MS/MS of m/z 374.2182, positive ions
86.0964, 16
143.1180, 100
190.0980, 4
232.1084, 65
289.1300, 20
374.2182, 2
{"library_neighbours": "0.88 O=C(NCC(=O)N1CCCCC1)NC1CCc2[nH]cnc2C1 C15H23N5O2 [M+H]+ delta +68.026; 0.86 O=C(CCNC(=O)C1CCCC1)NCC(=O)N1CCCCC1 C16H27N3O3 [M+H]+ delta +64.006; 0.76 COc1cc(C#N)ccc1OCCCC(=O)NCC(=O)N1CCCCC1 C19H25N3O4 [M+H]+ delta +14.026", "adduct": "[M+H]+", "formula": "C19H27N5O3", "smiles": "c1(=O)[nH]c2c(c(C)nn2C)c(C)c1CCC(=O)NCC(=O)N1CCCCC1", "instrument": "Orbitrap ID-X", "collision_energy": "NCE 20%"}
